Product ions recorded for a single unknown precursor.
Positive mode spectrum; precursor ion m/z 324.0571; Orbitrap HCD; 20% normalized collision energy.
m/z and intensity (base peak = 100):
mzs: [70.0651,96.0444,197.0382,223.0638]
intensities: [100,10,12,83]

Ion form [M+H]+; neutral M computed as 324.0571 - 1.0073 = 323.0498.
My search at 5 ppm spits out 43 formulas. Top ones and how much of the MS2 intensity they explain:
C9H11F2N5O4S -0.5 ppm, 100%
C14H14ClN3O2S +0.9 ppm, 100%
C7H13F3N3O6P +1.3 ppm, 100%
C13H14N3O3PS +1.5 ppm, 100%
C12H13N5O2S2 -3.8 ppm, 100%
The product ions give C14H14ClN3O2S and C12H13N5O2S2 the same support; formula: C14H14ClN3O2S (+0.9 ppm, RDBE 9).
Breaking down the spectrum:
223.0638 C11H12ClN2O+, loss of C3H3NOS
197.0382 C8H9N2O2S+, loss of C6H6ClN
96.0444 C5H6NO+, loss of C9H9ClN2OS
70.0651 C4H8N+, loss of C10H7ClN2O2S; pyrrolinium (proline/pyrrolidine immonium)
Interpreted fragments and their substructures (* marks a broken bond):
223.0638 *C1CCN(C(=O)Nc2ccccc2Cl)C1
197.0382 *C(=O)N1CCC(Oc2nccs2)C1
96.0444 *C(=O)N1CCC(*)C1
70.0651 *C1CCN(*)C1
Confirmed: O=C(Nc1ccccc1Cl)N1CCC(Oc2nccs2)C1 (C14H14ClN3O2S).
